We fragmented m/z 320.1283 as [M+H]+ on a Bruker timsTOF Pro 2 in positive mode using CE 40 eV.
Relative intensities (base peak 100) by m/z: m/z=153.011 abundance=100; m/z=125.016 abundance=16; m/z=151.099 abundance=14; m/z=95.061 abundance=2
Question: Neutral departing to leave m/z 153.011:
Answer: C7H13N5
Question: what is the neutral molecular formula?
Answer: C15H18ClN5O
Question: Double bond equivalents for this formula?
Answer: 9
Question: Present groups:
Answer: amide; aniline nitrogen; benzene ring; pyrrolidine; aryl chloride
Question: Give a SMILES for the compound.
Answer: Cc1ccc(C(=O)N2CCCC2c2nc(N)n(C)n2)c(Cl)c1
